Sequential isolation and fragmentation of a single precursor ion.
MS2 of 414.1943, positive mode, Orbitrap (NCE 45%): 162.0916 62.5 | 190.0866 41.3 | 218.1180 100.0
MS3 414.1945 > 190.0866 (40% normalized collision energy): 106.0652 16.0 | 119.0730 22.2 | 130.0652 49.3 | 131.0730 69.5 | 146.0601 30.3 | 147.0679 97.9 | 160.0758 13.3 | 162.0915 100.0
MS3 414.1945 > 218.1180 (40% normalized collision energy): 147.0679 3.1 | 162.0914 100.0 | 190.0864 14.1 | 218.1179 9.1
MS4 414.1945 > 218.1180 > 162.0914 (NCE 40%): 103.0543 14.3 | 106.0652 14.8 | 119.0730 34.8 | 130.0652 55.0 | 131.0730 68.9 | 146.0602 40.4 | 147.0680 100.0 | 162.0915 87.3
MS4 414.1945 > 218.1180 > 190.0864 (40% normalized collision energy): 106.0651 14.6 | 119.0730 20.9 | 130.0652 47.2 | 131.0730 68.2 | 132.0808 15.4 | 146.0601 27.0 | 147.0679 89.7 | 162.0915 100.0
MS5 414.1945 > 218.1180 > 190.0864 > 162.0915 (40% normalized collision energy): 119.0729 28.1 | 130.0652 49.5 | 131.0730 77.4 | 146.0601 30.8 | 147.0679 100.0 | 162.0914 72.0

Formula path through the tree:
C23H29ClN3O2+ -(C12H17ClN2)-> C11H12NO2+
C23H29ClN3O2+ -(C10H13ClN2)-> C13H16NO2+ -(C3H4O)-> C10H12NO+
C23H29ClN3O2+ -(C10H13ClN2)-> C13H16NO2+ -(C2H4)-> C11H12NO2+ -(CO)-> C10H12NO+
Q: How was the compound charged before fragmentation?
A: [M+H]+
Q: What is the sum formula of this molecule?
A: C23H28ClN3O2
Q: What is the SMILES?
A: COc1cccc2c1CCC(=O)N2CCCN1CCN(c2cccc(Cl)c2)CC1
